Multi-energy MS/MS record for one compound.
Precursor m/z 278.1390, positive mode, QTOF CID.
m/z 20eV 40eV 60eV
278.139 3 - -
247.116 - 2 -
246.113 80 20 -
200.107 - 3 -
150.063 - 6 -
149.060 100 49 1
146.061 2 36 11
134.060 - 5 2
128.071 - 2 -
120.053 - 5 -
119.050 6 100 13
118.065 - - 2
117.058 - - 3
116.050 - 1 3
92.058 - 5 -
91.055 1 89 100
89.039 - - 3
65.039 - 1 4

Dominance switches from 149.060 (C9H9O2+) to 91.055 (C7H7+) across the collision energy range.
Ionization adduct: [M+H]+. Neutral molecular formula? C15H19NO4. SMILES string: C1CCN(C(=O)c2ccccc2COC)CC1C(=O)O. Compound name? 1-[2-(methoxymethyl)benzoyl]piperidine-3-carboxylic acid.
